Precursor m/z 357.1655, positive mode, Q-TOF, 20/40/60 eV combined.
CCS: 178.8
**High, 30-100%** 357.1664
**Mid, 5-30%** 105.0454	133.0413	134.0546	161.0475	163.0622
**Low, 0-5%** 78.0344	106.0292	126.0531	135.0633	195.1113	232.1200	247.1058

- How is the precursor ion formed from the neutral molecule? [M+H]+
- Chemical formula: C15H19F3N6O
- Compound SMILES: CC1CN(CC(F)(F)F)CCN(C(=O)c2cnc3c(c2)nnn3C)C1
